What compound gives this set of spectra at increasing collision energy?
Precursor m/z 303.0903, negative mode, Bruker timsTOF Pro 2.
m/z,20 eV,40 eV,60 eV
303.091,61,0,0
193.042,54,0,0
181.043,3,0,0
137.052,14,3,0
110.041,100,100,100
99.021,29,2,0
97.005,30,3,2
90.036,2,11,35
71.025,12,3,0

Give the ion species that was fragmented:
[M-H]-
What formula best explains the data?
C14H13FN4O3
Please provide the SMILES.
O=C(NCc1nc(C2CC2)no1)C(=O)Nc1cccc(F)c1
Which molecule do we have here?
N-[(3-cyclopropyl-1,2,4-oxadiazol-5-yl)methyl]-N'-(3-fluorophenyl)ethanediamide
